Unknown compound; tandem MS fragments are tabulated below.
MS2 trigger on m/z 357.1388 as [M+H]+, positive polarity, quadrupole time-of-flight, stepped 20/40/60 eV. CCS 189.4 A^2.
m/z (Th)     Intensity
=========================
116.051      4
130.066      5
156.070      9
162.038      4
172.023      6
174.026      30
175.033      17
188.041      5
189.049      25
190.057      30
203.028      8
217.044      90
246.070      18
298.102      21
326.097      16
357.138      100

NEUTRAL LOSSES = CH5N (methylamine) to 326.097
FORMULA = C18H20N4O2S
SMILES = n1(-c2cccc(C(=O)N(CC#CC)CC(=O)NC)c2)ccnc1SC
NAME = 2-[N-(but-2-yn-1-yl)-1-{3-[2-(methylsulfanyl)-1H-imidazol-1-yl]phenyl}formamido]-N-methylacetamide
